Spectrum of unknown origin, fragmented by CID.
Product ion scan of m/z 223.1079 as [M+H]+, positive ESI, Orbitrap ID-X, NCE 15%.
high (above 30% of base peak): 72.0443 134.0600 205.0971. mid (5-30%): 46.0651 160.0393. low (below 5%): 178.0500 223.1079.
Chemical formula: C11H14N2O3. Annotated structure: Cc1ccc(NC(=O)N(C)C)c(C(=O)O)c1.
